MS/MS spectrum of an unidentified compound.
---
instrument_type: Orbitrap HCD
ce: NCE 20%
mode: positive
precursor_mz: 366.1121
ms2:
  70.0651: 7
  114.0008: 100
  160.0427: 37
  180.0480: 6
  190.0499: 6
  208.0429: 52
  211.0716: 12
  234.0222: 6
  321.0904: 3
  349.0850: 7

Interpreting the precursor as [M+H]+ gives M = 366.1121 - 1.0073, i.e. 365.1048 Da.
Mass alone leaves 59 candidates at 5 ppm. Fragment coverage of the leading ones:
C15H25FNO2PS2 0.0 ppm, 95%
C16H19N3O5S +0.8 ppm, 100%
C14H21F2N3O2S2 +1.4 ppm, 100%
C11H20ClN7O3S +3.1 ppm, 95%
Parsimony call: C16H19N3O5S (+0.8 ppm, RDBE 9) beats C14H21F2N3O2S2, which covers the fragments equally but needs more heteroatom kinds.
Assigned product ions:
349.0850 C16H17N2O5S+, loss of ammonia (H3N)
211.0716 C9H11N2O4+, loss of C7H9NOS
208.0429 C10H10NO2S+, loss of C6H10N2O3
160.0427 C6H10NO2S+, loss of C10H10N2O3
114.0008 C4H4NOS+, loss of C12H16N2O4
Predicted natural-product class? Amino acids and Peptides / β-lactams / Penicillins
Source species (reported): Podophyllum peltatum, Arundo donax
The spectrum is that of amoxicillin, C16H19N3O5S, SMILES CC1(C)SC2C(NC(=O)C(N)c3ccc(O)cc3)C(=O)N2C1C(=O)O.
